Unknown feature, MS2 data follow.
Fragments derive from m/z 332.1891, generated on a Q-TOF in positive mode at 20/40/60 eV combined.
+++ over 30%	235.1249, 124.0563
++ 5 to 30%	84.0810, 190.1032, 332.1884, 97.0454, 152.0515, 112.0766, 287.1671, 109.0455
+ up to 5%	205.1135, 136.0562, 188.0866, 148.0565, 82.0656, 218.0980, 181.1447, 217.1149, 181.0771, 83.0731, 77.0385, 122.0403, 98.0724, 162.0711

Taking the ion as [M+H]+, the neutral mass is 332.1891 - 1.0073 = 331.1818 Da.
Q: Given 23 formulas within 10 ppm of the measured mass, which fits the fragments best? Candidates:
C16H29NO4S +0.3 ppm, 92%
C17H22FN5O +3.0 ppm, 100%
C12H25N7O2S +8.4 ppm, 88%
m/z 97.0454 is explained by C17H22FN5O as C6H6F+; no subformula of C16H29NO4S matches it.
With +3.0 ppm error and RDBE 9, C17H22FN5O fits the fragments better than the alternatives.
Fragment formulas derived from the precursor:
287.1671 C16H20FN4+, loss of formamide (or NH3 + CO) (CH3NO)
235.1249 C13H16FN2O+, loss of C4H7N3
190.1032 C12H13FN+, loss of C5H10N4O
152.0515 C8H7FNO+, loss of C9H16N4
124.0563 C7H7FN+, loss of C10H16N4O
112.0766 C6H10NO+, loss of C11H13FN4
109.0455 C7H6F+, loss of C10H17N5O; fluorobenzyl
97.0454 C6H6F+, loss of C11H17N5O
84.0810 C5H10N+, loss of C12H13FN4O
Record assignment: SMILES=Cc1nc(C)n(CC2CCCN2C(C(N)=O)c2ccc(F)cc2)n1; formula=C17H22FN5O
